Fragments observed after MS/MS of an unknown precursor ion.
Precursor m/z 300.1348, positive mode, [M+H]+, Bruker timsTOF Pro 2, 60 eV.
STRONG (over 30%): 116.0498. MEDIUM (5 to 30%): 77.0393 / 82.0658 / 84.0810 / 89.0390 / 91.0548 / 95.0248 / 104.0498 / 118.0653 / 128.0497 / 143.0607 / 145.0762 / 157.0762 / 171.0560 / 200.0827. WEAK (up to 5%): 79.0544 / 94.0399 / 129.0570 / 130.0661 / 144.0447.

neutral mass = 299.1270
precursor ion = C16H18N3O3+
fragments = 171.0560 C10H7N2O+, 145.0762 C9H9N2+, 143.0607 C9H7N2+, 84.0810 C5H10N+, 77.0393 C6H5+
diagnostic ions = 77.0393 = phenyl
formula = C16H17N3O3
rdbe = 10
groups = carboxylic acid, amide, benzene ring, pyrrolidine, imidazole
smiles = CC1(C(=O)O)CCN(C(=O)c2cncn2-c2ccccc2)C1
name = 3-methyl-1-(1-phenyl-1H-imidazole-5-carbonyl)pyrrolidine-3-carboxylic acid
